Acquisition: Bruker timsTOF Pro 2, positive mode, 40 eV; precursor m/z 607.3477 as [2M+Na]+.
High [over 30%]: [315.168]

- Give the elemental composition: C16H24N2O3
- Major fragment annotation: 315.168 C16H24N2NaO3+
